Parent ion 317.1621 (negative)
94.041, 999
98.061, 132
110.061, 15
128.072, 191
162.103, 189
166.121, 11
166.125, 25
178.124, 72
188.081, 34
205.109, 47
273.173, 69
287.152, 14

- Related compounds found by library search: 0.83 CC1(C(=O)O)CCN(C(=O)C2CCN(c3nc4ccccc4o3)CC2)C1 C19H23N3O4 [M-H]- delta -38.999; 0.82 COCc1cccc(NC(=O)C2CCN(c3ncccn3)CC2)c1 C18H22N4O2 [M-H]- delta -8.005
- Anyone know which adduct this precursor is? [M-H]-
- exact_mass_neutral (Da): 318.1692
- Which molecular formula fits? C16H22N4O3
- Substance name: 3-methyl-1-[1-(pyrazin-2-yl)piperidine-4-carbonyl]pyrrolidine-3-carboxylic acid
- SMILES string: C1CC(C)(C(=O)O)CN1C(=O)C1CCN(c2cnccn2)CC1
- Instrument: Bruker timsTOF Pro 2
- Which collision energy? 40 eV
- CCS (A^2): 194.1
